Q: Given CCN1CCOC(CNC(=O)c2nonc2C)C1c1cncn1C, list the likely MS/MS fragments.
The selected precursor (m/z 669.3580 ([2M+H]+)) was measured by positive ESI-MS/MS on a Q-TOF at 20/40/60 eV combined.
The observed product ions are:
strong (>30%): 335.1827 [C15H23N6O3+]
medium (5-30%): 83.0601 [C4H7N2+] 126.0911 [C7H12NO+]
weak (<5%): 253.1308 [C11H17N4O3+]
Ion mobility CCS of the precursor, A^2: 246.4
